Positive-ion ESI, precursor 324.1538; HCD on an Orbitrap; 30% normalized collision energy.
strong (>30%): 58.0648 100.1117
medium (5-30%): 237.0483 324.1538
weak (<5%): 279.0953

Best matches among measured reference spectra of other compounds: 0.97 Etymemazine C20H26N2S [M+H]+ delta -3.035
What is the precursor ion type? [M+H]+
Mass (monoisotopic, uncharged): 323.1456
Formula: C19H21N3S
Marker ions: 58.0648 = dimethyliminium
Candidate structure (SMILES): CC(CN(C)C)CN1c2ccccc2Sc2ccc(C#N)cc21
Annotated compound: Cyamemazine
